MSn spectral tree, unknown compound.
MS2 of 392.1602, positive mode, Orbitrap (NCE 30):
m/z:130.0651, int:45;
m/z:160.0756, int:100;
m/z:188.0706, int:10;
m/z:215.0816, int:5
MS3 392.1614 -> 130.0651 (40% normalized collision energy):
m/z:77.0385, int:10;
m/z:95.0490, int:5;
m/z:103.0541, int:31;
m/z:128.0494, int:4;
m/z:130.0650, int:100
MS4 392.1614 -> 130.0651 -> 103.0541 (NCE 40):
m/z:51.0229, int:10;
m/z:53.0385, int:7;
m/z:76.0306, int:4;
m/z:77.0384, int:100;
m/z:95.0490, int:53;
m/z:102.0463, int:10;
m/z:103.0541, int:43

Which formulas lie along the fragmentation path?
C22H22N3O4+ -(C13H14N2O4)-> C9H8N+ -(CHN)-> C8H7+
ADDUCT	[M+H]+
FORMULA	C22H21N3O4
SMILES	C(=O)(O)C(Cc1c[nH]c2ccccc12)NC(=O)Cn1ccc2cc(OC)ccc21
